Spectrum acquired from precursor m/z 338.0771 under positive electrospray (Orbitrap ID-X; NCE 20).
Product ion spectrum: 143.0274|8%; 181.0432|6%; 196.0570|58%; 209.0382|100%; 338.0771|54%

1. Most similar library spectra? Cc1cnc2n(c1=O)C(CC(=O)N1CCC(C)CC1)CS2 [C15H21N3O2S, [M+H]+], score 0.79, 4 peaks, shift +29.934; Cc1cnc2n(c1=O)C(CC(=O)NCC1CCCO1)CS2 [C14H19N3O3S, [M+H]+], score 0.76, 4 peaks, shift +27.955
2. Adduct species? [M+H]+
3. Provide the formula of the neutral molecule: C15H13F2N3O2S
4. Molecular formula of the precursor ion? C15H14F2N3O2S+
5. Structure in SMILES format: Cc1cc(=O)n2c(n1)SCC2CC(=O)Nc1ccc(F)c(F)c1
